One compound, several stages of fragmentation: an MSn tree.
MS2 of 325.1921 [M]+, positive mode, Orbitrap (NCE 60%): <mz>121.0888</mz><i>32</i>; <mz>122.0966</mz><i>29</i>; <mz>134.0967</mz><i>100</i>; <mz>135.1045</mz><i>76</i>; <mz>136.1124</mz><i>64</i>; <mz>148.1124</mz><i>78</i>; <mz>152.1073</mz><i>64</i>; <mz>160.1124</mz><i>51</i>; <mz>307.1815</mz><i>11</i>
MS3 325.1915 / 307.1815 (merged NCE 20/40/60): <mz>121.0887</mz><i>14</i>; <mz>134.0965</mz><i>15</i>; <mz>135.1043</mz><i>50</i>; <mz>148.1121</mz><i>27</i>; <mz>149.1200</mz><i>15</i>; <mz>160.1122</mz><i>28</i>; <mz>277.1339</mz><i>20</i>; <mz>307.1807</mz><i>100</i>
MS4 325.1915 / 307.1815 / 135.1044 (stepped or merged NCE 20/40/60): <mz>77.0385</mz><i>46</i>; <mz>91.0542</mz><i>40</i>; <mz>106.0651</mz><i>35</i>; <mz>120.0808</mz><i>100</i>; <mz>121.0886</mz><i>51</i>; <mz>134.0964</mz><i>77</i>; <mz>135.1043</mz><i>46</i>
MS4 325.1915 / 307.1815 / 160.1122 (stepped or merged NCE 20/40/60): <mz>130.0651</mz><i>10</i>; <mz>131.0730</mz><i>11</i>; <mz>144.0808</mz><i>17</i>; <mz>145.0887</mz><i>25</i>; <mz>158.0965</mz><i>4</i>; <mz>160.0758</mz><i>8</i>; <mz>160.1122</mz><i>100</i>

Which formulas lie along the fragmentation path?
C20H25N2O2+, minus H2O gives C20H23N2O+, minus C11H10NO gives C9H13N+
C20H25N2O2+, minus H2O gives C20H23N2O+, minus C9H9NO gives C11H14N+
Deduce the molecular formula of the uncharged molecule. C20H25N2O2+
Molecule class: Macroline alkaloids
Anyone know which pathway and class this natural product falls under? Alkaloids / Tryptophan alkaloids / Corynanthe type
Structure, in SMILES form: CC=C1C[N+]2(C)C3CC1C(CO)C2Cc1c3[nH]c2ccc(O)cc12
Which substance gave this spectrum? Spegatrine
Source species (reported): Rauvolfia sprucei, Rauvolfia sellowii
